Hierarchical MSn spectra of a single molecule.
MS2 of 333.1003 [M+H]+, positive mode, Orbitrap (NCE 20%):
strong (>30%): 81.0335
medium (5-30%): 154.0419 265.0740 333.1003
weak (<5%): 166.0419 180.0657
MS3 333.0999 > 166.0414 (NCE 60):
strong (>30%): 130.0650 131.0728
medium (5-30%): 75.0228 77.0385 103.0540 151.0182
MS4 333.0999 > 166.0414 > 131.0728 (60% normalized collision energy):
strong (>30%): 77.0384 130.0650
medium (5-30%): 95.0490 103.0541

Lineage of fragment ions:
C17H18ClN2O3+ -(C8H9NO3)-> C9H9ClN+ -(Cl)-> C9H9N+
{"formula": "C17H17ClN2O3", "smiles": "Cc1ccc(N2CC(C(=O)NCc3ccco3)CC2=O)cc1Cl"}
